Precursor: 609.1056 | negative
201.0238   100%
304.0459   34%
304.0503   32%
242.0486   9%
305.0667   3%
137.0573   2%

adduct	[2M-H]-
formula	C11H15NO7S
fragments	304.0503 C11H14NO7S-, 242.0486 C10H12NO4S-, 201.0238 C8H9O4S-
groups	carboxylic acid, alcohol, methoxy, sulfonamide, benzene ring
smiles	COc1ccc(S(=O)(=O)NC(CO)C(=O)O)cc1OC
name	2-(3,4-dimethoxybenzenesulfonamido)-3-hydroxypropanoic acid
instrument	Bruker timsTOF Pro 2
collision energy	40 eV
ccs	221.1
